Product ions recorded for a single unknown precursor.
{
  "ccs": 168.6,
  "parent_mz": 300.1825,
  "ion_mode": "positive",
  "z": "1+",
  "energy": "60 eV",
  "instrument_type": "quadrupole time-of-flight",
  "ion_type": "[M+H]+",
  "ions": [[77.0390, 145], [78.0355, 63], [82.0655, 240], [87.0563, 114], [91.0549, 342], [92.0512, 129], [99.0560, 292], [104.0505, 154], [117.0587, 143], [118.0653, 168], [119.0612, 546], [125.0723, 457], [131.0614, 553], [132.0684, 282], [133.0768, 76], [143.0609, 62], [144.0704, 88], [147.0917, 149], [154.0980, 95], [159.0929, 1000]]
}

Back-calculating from [M+H]+, 300.1825 - 1.0073 yields a neutral mass of 299.1752 Da.
For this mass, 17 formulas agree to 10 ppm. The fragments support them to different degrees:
C13H22FN5O2 -1.8 ppm, 68%
C16H21N5O +2.0 ppm, 100%
C14H26N3O2P -3.5 ppm, 68%
Fragment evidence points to C16H21N5O; deviation +2.0 ppm, 9 rings plus double bonds.
Fragment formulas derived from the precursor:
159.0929 C10H11N2+, loss of C6H11N3O
147.0917 C9H11N2+, loss of C7H11N3O
132.0684 C8H8N2+, loss of C8H14N3O
131.0614 C8H7N2+, loss of C8H15N3O
125.0723 C6H9N2O+, loss of C10H13N3
119.0612 C7H7N2+, loss of C9H15N3O
99.0560 C4H7N2O+, loss of C12H15N3
82.0655 C5H8N+, loss of C11H14N4O
77.0390 C6H5+, loss of C10H17N5O; phenyl
Result: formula C16H21N5O, SMILES CCn1c(CN2CC(N3CCNC3=O)C2)nc2ccccc21
